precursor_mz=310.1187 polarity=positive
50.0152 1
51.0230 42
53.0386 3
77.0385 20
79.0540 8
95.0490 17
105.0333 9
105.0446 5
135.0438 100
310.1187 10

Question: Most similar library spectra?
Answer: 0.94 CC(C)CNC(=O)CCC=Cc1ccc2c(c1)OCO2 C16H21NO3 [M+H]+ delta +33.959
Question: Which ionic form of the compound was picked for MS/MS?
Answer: [M+H]+
Question: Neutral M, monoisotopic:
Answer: 309.1113
Question: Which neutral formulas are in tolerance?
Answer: C17H15N3O3 (+0.3 ppm), C13H19F3NO2P (+2.8 ppm), C12H15F4N3O2 (+4.5 ppm); 20 CHNOPSFCl formulas within 5 ppm
Question: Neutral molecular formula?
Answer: C17H15N3O3
Question: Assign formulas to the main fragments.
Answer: 135.0438 C8H7O2+, 105.0333 C7H5O+, 95.0490 C6H7O+, 79.0540 C6H7+, 77.0385 C6H5+
Question: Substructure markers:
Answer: 135.0438 = methylenedioxybenzyl or methoxybenzoyl; 77.0385 = phenyl
Question: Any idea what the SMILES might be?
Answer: Cc1ccc2nc(C(=O)NCc3ccc4c(c3)OCO4)cn2c1
Question: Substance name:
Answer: N-[(2H-1,3-BENZODIOXOL-5-YL)METHYL]-6-METHYLIMIDAZO[1,2-A]PYRIDINE-2-CARBOXAMIDE
Question: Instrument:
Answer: Orbitrap ID-X, MSn scans merged into one pseudo-MS2
Question: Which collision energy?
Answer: NCE 15/20/40/60 merged
